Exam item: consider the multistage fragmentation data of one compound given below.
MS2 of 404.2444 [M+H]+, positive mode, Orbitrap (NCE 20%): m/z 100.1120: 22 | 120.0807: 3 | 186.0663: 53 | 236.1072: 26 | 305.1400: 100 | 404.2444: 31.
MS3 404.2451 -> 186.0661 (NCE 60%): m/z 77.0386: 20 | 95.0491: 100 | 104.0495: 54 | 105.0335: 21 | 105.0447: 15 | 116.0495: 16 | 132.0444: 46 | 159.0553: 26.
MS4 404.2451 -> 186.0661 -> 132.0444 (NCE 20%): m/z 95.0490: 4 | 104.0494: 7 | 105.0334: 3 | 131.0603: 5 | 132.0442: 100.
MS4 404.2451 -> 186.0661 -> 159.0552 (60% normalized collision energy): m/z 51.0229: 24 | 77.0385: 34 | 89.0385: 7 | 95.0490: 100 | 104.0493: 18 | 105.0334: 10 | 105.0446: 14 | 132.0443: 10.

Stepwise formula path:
C24H30N5O+ -(C14H22N2)-> C10H8N3O+ -(C2H2N2)-> C8H6NO+
C24H30N5O+ -(C14H22N2)-> C10H8N3O+ -(CHN)-> C9H7N2O+
Q: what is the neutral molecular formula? C24H29N5O
Inferred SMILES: CC1CCN(C(CNC(=O)c2ccccc2Cn2cncn2)c2ccccc2)CC1
